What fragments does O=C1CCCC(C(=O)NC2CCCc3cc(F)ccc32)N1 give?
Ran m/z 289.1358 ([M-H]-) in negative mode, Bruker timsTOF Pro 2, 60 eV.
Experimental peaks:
96.0459 100% C5H6NO-, 109.0457 13% C7H6F-, 123.0539 8% C6H7N2O-, 141.0664 4% C6H9N2O2-
Collision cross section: 171.5
